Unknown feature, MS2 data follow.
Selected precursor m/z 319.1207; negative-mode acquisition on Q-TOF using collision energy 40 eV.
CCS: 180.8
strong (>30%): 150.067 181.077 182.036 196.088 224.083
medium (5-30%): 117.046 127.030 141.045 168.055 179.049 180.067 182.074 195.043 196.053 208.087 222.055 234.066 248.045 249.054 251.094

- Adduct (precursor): [M-H]-
- Give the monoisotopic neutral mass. 320.1273
- Precursor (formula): C18H15N4O2-
- Formula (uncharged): C18H16N4O2
- Candidate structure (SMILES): C(C)Cc1c(NC(=O)c2ccco2)cnn1-c1cccc(C#N)c1
- Name: N-[1-(3-cyanophenyl)-5-propyl-1H-pyrazol-4-yl]furan-2-carboxamide
